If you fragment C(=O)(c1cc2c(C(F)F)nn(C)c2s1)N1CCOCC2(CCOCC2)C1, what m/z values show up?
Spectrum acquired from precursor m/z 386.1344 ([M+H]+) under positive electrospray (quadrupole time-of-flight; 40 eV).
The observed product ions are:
215.009 100
217.005 6
